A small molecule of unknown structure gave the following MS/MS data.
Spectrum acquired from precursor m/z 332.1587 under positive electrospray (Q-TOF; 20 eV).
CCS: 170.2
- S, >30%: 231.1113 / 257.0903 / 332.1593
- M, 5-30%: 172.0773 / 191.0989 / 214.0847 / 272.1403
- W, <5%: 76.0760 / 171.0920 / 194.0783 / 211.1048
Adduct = [M+H]+
Neutral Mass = 331.1508
Precursor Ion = C15H21F3N3O2+
Fragments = 272.1403 C15H18N3O2+; 257.0903 C12H12F3N2O+; 231.1113 C11H14F3N2+; 214.0847 C11H11F3N+; 76.0760 C3H10NO+
Formula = C15H20F3N3O2
Rdbe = 6
Groups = alcohol, aniline nitrogen, urea, benzene ring, pyrrolidine, trifluoromethyl
Smiles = CC(O)CNC(=O)NC1CCN(c2ccccc2C(F)(F)F)C1
Name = 3-[(2R)-2-hydroxypropyl]-1-{1-[2-(trifluoromethyl)phenyl]pyrrolidin-3-yl}urea
